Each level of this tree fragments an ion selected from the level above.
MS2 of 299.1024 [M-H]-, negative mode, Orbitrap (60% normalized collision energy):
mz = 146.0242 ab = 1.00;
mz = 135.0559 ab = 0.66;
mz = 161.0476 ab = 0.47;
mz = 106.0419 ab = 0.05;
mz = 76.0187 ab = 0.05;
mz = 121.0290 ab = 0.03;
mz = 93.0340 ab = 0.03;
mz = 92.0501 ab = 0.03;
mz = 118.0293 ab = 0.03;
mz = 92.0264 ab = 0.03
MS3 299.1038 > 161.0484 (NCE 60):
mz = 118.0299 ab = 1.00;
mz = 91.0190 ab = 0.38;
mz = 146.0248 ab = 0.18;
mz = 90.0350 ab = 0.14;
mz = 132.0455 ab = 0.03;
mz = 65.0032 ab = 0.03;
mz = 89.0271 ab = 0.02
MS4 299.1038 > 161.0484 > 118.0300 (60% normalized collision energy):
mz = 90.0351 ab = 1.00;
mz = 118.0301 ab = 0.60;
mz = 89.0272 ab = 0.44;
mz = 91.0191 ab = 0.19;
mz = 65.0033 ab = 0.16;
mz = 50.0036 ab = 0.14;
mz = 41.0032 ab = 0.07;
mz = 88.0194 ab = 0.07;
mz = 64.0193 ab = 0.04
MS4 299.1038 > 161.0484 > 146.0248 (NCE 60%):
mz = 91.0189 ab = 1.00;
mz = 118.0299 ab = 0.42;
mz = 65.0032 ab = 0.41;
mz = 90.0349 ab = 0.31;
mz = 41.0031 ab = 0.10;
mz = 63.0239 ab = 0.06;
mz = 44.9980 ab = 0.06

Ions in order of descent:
C16H15N2O4- -(C7H8NO2)-> C9H7NO2- -(C2H3O)-> C7H4NO-
C16H15N2O4- -(C7H8NO2)-> C9H7NO2- -(CH3)-> C8H4NO2-
Elemental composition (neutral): C16H16N2O4
Which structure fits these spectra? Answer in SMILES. COc1cccc(CN(C)C(=O)c2ccc(C(=O)O)cn2)c1
